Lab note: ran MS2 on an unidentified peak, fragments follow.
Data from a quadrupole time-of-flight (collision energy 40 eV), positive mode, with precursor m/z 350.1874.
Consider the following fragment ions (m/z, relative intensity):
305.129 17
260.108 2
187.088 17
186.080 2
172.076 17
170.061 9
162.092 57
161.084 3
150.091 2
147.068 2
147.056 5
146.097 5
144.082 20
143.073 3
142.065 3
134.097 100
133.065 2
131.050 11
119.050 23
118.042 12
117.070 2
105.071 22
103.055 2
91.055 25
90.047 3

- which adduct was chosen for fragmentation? [M+H]+
- What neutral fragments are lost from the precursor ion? C2H7N (dimethylamine or ethylamine) to 305.129
- Give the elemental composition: C21H23N3O2
- Inferred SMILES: CN(C)C(=O)c1ccc(CNC(=O)c2cccc(N3CC=CC3)c2)cc1
